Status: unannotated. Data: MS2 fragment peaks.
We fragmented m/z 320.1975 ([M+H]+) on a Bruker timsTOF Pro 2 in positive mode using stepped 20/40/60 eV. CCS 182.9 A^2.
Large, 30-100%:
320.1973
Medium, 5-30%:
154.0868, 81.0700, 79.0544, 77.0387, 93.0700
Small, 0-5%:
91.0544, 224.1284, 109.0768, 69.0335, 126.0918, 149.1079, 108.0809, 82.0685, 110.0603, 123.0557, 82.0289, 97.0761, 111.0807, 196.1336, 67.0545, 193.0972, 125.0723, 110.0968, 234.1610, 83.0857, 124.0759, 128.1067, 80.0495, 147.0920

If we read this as [M+H]+, the neutral should be 320.1975 - 1.0073 = 319.1902 Da.
10 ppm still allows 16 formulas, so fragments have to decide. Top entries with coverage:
C17H25N3O3 +2.0 ppm, 94%
C11H26N7O2P +5.2 ppm, 94%
C10H22FN9O2 +6.8 ppm, 90%
Candidate C17H25N3O3 preferred (+2.0 ppm, RDBE 7); candidates such as C11H26N7O2P achieve the same coverage only with more heteroatom kinds.
Fragment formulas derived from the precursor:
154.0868 C8H12NO2+, loss of C9H14N2O
93.0700 C7H9+, loss of C10H17N3O3
81.0700 C6H9+, loss of C11H17N3O3
79.0544 C6H7+, loss of C11H19N3O3
77.0387 C6H5+, loss of C11H21N3O3
Which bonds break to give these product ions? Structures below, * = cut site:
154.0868 *C(=O)N1CC2(CCCOC2)C1
So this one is 2-[(2S,3S)-2-(1,5-dimethyl-1H-pyrazol-4-yl)oxolane-3-carbonyl]-6-oxa-2-azaspiro[3.5]nonane, C17H25N3O3, with SMILES Cc1c(C2OCCC2C(=O)N2CC3(CCCOC3)C2)cnn1C.
